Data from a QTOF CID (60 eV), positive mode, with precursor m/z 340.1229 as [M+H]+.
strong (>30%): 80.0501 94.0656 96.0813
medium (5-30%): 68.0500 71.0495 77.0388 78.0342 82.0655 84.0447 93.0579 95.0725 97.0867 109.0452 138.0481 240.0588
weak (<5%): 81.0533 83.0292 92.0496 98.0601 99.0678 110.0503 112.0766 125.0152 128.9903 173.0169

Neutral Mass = 339.1150
Formula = C16H19ClFN3O2
Precursor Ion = C16H20ClFN3O2+
Name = 2-[(4R)-1-[2-(2-chloro-4-fluorophenoxy)ethyl]-4-methoxypyrrolidin-2-yl]-1H-imidazole
Smiles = COC1CC(c2ncc[nH]2)N(CCOc2ccc(F)cc2Cl)C1
